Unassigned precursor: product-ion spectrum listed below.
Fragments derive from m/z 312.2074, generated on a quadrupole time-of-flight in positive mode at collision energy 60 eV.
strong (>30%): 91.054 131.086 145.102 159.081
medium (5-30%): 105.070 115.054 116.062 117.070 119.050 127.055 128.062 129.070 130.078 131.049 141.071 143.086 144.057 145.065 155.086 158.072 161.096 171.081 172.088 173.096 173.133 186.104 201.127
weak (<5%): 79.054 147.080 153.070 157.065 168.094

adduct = [M+H]+
formula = C19H25N3O
smiles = c1cn(CCNC2CCCOc3cc4c(cc32)CCCC4)cn1
